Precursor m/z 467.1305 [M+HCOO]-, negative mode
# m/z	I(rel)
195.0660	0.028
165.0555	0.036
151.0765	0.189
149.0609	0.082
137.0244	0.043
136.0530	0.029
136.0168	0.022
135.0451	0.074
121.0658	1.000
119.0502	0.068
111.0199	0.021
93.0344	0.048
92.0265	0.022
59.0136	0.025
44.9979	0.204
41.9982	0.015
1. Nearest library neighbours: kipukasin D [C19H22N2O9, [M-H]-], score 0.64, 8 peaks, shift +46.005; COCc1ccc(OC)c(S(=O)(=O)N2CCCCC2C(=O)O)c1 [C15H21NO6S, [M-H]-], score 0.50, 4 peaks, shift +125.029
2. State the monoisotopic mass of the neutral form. 422.1325
3. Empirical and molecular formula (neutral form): C19H22N2O9
4. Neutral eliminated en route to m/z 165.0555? C11H14N2O8
5. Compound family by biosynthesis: Carbohydrates / Nucleosides
6. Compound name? kipukasin E
7. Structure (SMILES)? COc1cc(C)c(C(=O)OC2C(O)C(CO)OC2n2ccc(=O)[nH]c2=O)c(OC)c1
8. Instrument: Orbitrap ID-X
9. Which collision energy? NCE 60%
